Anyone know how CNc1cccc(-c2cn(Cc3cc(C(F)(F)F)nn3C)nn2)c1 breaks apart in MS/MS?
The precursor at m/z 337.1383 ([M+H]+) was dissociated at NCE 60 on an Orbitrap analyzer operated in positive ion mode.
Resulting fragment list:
104.0492[4%], 110.0210[6%], 118.0649[3%], 131.0602[51%], 145.0759[5%], 146.0837[8%], 163.0477[100%]
